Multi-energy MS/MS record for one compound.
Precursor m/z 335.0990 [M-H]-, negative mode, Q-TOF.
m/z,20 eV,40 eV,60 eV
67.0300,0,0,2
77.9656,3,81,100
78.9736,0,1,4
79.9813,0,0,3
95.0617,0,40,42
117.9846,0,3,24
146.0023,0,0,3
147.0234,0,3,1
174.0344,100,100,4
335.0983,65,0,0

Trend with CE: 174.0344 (C5H8N3O2S-) dominant early, 77.9656 (NO2S-) dominant late.
1. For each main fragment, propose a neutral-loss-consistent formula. 174.0344 C5H8N3O2S-, 95.0617 C5H7N2-, 77.9656 NO2S-
2. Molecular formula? C15H17FN4O2S
3. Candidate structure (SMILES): CCn1cc(S(=O)(=O)NCCc2c[nH]c3ccc(F)cc23)cn1
